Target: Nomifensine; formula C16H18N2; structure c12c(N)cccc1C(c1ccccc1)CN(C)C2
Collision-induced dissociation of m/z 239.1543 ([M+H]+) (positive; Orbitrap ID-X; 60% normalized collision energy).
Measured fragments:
strong (>30%): 44.0493 91.0539 118.0649
medium (5-30%): 130.0649 178.0778 179.0856 180.0809 181.0886
